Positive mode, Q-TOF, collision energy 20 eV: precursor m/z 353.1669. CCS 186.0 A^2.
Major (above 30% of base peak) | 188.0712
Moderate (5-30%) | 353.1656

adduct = [M+H]+
neutral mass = 352.1587
formula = C21H21FN2O2
smiles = c1cc(N2CCCC2=O)ccc1C(=O)N(Cc1ccccc1F)C1CC1
